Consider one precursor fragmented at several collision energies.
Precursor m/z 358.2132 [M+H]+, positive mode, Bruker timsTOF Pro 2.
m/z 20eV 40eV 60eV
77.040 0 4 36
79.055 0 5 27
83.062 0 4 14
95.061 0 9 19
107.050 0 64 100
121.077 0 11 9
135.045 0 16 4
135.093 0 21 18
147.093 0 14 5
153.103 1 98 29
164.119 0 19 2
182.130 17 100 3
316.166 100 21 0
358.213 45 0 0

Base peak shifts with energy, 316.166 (C17H22N3O3+) first, then 107.050 (C7H7O+) at the top of the ramp.
FRAGMENTS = 316.166 C17H22N3O3+, 182.130 C9H16N3O+, 164.119 C9H14N3+, 153.103 C8H13N2O+, 147.093 C9H11N2+, 135.093 C8H11N2+, 135.045 C8H7O2+, 121.077 C7H9N2+
FORMULA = C20H27N3O3
SMILES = CC(C)Oc1ccccc1CC(=O)N1CC(CO)C(c2cnn(C)c2)C1
